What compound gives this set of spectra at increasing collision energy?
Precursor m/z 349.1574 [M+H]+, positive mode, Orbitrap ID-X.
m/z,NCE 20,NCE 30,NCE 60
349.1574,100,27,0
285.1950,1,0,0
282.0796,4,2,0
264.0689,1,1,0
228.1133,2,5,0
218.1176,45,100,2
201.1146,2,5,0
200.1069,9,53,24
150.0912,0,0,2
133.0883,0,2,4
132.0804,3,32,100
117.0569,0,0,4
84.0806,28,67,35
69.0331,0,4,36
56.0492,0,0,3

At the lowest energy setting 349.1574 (C18H25N2O3S+) is the base peak; at the highest, 132.0804 (C9H10N+) is.
1. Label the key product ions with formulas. 200.1069 C13H14NO+, 132.0804 C9H10N+, 84.0806 C5H10N+, 69.0331 C4H5O+
2. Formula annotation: C18H24N2O3S
3. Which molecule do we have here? 1-CYCLOPROPANECARBONYL-5-METHYL-6-(PIPERIDINE-1-SULFONYL)-2,3-DIHYDRO-1H-INDOLE
4. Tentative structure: Cc1cc2c(cc1S(=O)(=O)N1CCCCC1)N(C(=O)C1CC1)CC2
